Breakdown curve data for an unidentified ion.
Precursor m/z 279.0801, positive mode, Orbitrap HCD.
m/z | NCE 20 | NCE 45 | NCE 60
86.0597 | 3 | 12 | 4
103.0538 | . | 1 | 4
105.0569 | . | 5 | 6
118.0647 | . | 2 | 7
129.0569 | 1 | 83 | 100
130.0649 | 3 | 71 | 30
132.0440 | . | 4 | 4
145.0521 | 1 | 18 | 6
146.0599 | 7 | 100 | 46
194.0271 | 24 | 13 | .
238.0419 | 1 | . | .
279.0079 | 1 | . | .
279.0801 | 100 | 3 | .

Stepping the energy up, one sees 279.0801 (C13H15N2O3S+) lose its lead to 129.0569 (C9H7N+).
Q: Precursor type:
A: [M+H]+
Q: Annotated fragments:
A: 194.0271 C9H8NO2S+; 130.0649 C9H8N+; 129.0569 C9H7N+; 86.0597 C4H8NO+
Q: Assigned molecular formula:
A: C13H14N2O3S
Q: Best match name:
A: 5-(morpholine-4-sulfonyl)isoquinoline
Q: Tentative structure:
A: O=S(=O)(c1cccc2cnccc12)N1CCOCC1
